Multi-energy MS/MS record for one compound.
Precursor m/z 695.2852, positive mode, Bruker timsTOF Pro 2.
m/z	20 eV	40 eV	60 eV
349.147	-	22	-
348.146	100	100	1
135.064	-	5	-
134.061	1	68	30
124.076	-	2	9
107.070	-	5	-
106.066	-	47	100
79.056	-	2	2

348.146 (C19H18N5O2+) is most intense at low collision energy but is overtaken by 106.066 (C7H8N+) at high collision energy.
{"adduct": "[2M+H]+", "formula": "C19H17N5O2", "smiles": "Cc1cnc(-c2nc(-c3cccc(-n4c(C)c[nH]c4=O)c3)no2)c(C)c1"}
